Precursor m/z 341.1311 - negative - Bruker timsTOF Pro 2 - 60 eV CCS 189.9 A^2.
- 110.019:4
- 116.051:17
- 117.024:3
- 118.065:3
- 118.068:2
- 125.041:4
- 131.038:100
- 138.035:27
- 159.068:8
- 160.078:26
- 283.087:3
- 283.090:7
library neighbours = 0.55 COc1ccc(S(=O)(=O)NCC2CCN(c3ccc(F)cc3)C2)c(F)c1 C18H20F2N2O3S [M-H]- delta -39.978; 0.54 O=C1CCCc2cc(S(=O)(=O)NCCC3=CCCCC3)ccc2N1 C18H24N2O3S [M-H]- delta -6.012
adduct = [M-H]-
neutral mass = 342.1380
formula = C19H19FN2O3
fragments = 283.090 C16H12FN2O2-; 159.068 C10H9NO-; 131.038 C8H5NO-; 116.051 C8H6N-; 110.019 C6H3FO-
groups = amide; lactam; methoxy; benzene ring; aryl fluoride
smiles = COc1cc(F)cc(CNC(=O)c2ccc3c(c2)CCCC(=O)N3)c1
